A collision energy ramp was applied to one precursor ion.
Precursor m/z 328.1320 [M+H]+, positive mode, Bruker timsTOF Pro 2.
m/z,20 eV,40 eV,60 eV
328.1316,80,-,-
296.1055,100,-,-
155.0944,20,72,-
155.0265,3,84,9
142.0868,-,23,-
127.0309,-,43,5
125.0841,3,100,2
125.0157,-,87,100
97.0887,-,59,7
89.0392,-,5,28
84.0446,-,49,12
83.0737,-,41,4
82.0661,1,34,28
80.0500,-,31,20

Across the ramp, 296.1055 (C15H19ClNO3+) is the base peak at the low end and 125.0157 (C7H6Cl+) at the high end.
Peak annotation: 296.1055 C15H19ClNO3+; 155.0944 C8H13NO2+; 155.0265 C8H8ClO+; 142.0868 C7H12NO2+; 127.0309 C7H8Cl+; 125.0841 C7H11NO+; 125.0157 C7H6Cl+; 97.0887 C6H11N+
What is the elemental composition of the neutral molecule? C16H22ClNO4
Compound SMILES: COCC1CC(OC)CN1C(=O)COc1ccc(Cl)c(C)c1
